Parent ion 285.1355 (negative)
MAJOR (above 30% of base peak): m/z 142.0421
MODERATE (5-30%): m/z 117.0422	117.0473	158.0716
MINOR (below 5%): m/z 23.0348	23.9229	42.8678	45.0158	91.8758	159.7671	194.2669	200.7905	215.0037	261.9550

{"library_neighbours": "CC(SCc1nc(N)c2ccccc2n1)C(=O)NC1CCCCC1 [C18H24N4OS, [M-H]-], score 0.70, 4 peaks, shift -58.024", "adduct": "[M-H]-", "candidate_formulas": "C15H18N4O2 (-0.7 ppm), C8H18N10S (-3.1 ppm), C14H22O6 (+4.0 ppm), C13H23N2O3P (-6.5 ppm), C15H23FO2S (+8.7 ppm); 24 CHNOPSFCl formulas within 10 ppm", "formula": "C15H18N4O2", "fragments": "158.0716 C9H8N3-; 142.0421 C8H4N3-", "smiles": "CNc1nc(N2CCCC(C(=O)O)C2)nc2ccccc12", "name": "1-[4-(methylamino)quinazolin-2-yl]piperidine-3-carboxylic acid", "instrument": "Bruker timsTOF Pro 2", "collision_energy": "60 eV", "ccs": "240.7"}
